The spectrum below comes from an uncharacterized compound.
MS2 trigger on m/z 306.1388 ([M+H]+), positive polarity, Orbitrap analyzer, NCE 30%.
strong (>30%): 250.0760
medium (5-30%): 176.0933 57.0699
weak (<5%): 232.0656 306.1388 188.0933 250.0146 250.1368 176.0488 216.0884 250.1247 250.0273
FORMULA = C14H19N5OS
SMILES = Cc1cccc(-c2nc(NC(=O)CSC(C)(C)C)n[nH]2)n1
